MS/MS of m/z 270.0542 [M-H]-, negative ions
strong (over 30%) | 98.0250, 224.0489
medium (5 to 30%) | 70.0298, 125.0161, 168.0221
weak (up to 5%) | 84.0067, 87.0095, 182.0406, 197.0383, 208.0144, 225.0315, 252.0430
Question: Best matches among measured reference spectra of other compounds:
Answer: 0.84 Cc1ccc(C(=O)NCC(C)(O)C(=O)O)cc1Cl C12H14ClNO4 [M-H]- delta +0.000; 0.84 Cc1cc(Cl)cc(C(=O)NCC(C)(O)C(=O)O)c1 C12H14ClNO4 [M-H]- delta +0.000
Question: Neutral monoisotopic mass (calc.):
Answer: 271.0611
Question: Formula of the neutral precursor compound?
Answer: C12H14ClNO4
Question: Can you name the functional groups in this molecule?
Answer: carboxylic acid; amide; alcohol; benzene ring; aryl chloride
Question: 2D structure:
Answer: Cc1c(Cl)cccc1C(=O)NCC(C)(O)C(=O)O
Question: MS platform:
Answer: Bruker timsTOF Pro 2
Question: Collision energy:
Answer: 40 eV
Question: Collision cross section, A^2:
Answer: 162.2
